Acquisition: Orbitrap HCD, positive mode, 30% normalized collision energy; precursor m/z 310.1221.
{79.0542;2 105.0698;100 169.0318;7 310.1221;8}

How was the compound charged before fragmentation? [M+H]+
Which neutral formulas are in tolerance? C14H19N3O3S (+0.4 ppm), C14H16F5NO (-1.2 ppm), C11H17F2N3O5 (+3.9 ppm), C9H14F3N7O2 (-4.2 ppm); 19 CHNOPSFCl formulas within 5 ppm
Assigned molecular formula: C14H19N3O3S
Precursor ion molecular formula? C14H20N3O3S+
Assign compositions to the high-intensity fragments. 169.0318 C8H9O2S+; 105.0698 C8H9+
Functional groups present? sulfonamide; benzene ring
Molecular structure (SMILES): CCc1ccccc1S(=O)(=O)Nc1nnc(C(C)(C)C)o1
